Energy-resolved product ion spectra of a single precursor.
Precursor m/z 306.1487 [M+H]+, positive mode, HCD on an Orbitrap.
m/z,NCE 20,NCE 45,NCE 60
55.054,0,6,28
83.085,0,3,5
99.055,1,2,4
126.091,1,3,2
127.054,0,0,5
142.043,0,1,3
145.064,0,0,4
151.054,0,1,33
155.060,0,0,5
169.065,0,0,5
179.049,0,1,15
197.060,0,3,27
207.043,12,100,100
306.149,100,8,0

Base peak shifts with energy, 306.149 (C20H20NO2+) first, then 207.043 (C14H7O2+) at the top of the ramp.
Determine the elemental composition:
C20H19NO2
Structure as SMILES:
CC1CCN(C(=O)c2ccc3c(c2)C(=O)c2ccccc2-3)CC1
